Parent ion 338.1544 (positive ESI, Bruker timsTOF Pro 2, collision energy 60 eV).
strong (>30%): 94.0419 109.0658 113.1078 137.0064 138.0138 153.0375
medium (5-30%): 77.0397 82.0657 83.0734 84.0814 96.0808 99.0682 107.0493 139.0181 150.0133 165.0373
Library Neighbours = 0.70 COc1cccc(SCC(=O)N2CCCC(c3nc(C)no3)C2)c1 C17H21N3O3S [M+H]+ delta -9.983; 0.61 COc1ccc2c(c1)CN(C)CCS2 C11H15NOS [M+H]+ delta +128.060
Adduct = [M+H]+
Formula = C16H23N3O3S
Smiles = COc1cccc(SCC(=O)N2CCCN(CC(N)=O)CC2)c1
